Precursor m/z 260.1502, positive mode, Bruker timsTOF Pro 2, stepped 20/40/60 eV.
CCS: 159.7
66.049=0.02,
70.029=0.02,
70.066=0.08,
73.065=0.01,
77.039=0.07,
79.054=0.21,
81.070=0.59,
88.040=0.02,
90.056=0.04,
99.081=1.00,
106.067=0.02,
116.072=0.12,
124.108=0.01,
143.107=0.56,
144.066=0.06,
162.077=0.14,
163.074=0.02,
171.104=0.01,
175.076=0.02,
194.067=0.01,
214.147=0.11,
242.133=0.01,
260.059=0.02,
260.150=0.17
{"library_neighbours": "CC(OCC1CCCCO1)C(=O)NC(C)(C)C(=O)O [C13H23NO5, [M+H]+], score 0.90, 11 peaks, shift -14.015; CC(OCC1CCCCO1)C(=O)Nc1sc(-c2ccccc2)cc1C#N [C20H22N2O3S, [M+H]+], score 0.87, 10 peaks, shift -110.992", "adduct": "[M+H]+", "candidate_formulas": "C8H17F4N5 (+3.5 ppm), C12H21NO5 (+3.7 ppm), C10H18FN5O2 (-5.9 ppm), C11H22N3O2P (-7.9 ppm), C12H22ClN3O (-8.6 ppm); 8 CHNOPSFCl formulas within 10 ppm", "formula": "C12H21NO5", "precursor_ion": "C12H22NO5+", "smiles": "CC(NC(=O)C(C)OCC1CCCCO1)C(=O)O", "name": "(2R)-2-{2-[(oxan-2-yl)methoxy]propanamido}propanoic acid"}
